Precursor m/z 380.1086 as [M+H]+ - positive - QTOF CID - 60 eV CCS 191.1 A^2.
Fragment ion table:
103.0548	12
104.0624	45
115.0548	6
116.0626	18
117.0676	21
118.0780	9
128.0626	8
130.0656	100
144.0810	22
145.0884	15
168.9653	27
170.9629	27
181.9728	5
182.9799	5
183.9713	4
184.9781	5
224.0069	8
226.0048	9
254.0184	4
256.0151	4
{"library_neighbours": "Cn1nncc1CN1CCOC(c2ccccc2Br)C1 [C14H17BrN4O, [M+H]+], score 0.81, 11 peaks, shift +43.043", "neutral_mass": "379.1008", "formula": "C16H22BrN5O", "groups": "tertiary amine; benzene ring; morpholine; aryl bromide", "smiles": "CCCCn1nnnc1CN1CCOC(c2ccc(Br)cc2)C1"}
